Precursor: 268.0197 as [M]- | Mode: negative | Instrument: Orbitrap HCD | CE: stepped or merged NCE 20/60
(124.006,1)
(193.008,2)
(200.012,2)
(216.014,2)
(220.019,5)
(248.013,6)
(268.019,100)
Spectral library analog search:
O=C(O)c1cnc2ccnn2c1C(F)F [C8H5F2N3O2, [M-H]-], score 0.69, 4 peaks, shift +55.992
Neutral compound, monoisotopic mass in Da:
268.0197
What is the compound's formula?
C13H2F2N4O
Molecular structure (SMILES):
N#Cc1nc2c(nc1C#N)-c1cc(F)c(F)cc1C2=O
Best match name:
NQO1 substrate
